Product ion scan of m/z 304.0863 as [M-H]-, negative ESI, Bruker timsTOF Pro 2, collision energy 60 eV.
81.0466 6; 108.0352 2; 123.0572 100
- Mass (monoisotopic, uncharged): 305.0931
- Formula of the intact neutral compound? C15H16ClN3O2
- Determine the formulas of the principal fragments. 123.0572 C6H7N2O-, 81.0466 C4H5N2-
- Moieties: amide, benzene ring, pyrimidine, aryl chloride
- Resolved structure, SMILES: c1(C)c(C)ncn(CCC(=O)Nc2cccc(Cl)c2)c1=O
